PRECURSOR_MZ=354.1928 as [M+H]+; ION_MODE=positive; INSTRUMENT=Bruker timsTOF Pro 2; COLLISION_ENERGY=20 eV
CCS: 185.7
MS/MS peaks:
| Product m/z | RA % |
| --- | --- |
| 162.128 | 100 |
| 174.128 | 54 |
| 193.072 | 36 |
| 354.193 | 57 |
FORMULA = C19H23N5O2
GROUPS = tertiary amine, benzene ring, imidazole, pyrimidine
SMILES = Cn1c(=O)c2nc(CN3CCCc4ccccc4CC3)[nH]c2n(C)c1=O
